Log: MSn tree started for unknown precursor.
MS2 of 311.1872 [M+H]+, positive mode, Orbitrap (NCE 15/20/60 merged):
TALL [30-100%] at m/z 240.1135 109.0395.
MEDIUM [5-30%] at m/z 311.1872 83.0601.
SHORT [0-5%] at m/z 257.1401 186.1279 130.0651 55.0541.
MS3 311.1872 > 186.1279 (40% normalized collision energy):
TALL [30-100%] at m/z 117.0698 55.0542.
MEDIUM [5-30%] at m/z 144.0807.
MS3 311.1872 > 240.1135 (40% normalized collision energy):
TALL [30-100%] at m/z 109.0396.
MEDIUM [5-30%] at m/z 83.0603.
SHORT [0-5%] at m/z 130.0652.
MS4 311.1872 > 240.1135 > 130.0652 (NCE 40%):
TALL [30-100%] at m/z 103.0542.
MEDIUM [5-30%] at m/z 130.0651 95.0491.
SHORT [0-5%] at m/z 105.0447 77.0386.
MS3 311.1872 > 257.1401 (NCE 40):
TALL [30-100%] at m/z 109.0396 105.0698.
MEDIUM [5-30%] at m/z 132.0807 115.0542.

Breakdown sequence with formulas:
C18H23N4O+ -(C5H7N3O)-> C13H16N+
C18H23N4O+ -(C4H9N)-> C14H14N3O+ -(C5H6N2O)-> C9H8N+
C18H23N4O+ -(C4H6)-> C14H17N4O+
{"formula": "C18H22N4O", "smiles": "Cn1cc(C(=O)Nc2ccc(C3CC3NCC3CC3)cc2)cn1"}
